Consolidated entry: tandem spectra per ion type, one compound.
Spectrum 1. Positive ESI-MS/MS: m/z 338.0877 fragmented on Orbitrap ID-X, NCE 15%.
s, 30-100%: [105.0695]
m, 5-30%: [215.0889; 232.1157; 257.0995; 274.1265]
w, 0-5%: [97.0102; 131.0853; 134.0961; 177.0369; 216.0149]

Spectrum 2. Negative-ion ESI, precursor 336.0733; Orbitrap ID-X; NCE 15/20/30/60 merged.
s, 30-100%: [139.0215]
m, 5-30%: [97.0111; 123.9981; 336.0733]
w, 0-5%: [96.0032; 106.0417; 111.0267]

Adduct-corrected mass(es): 337.0804 from 338.0877 as [M+H]+; 337.0806 from 336.0733 as [M-H]-.
1. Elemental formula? C16H19NO3S2
2. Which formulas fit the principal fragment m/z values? from the [M+H]+ precursor, 216.0149 C8H10NO2S2+, 105.0695 C8H9+
3. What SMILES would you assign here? CC(=O)c1ccc(CCNS(=O)(=O)Cc2cccc(C)c2)s1
4. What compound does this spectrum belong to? N-(2-(5-acetylthiophen-2-yl)ethyl)-1-(m-tolyl)methanesulfonamide
